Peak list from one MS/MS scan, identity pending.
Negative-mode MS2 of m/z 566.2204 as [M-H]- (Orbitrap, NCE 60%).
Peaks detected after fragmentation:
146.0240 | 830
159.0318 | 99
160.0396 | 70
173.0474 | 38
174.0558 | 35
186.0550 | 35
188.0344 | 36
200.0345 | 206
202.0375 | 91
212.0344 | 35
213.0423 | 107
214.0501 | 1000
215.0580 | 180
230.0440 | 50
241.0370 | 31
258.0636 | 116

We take [M-H]-, so the intact neutral weighs 566.2204 + 1.0073 = 567.2277 Da.
Accurate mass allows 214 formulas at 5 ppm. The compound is C32H30FN5O4 (-0.9 ppm, 20 rings plus double bonds).
Fragment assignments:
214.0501 C12H8NO3-, loss of C20H21FN4O
212.0344 C12H6NO3-, loss of C20H23FN4O
200.0345 C11H6NO3-, loss of C21H23FN4O
188.0344 C10H6NO3-, loss of C22H23FN4O
174.0558 C10H8NO2-, loss of C22H21FN4O2
Conclusion: Mezigdomide, C32H30FN5O4, N#Cc1ccc(N2CCN(Cc3ccc(COc4cccc5c4CN(C4CCC(=O)NC4=O)C5=O)cc3)CC2)c(F)c1.
